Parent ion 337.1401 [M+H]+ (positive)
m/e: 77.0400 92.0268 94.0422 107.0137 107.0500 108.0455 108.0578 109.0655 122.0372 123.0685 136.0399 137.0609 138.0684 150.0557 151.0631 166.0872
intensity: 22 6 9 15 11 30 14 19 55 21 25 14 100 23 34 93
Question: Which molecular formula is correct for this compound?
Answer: C16H20N2O6
Question: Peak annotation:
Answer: 166.0872 C9H12NO2+; 151.0631 C8H9NO2+; 150.0557 C8H8NO2+; 138.0684 C8H10O2+; 136.0399 C7H6NO2+; 122.0372 C7H6O2+; 108.0455 C6H6NO+; 77.0400 C6H5+
Question: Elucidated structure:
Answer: COc1cc(OC)cc(N2CC(C(=O)NCCC(=O)O)CC2=O)c1
Question: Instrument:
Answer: Bruker timsTOF Pro 2
Question: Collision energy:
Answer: 60 eV
Question: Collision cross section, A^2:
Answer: 182.5
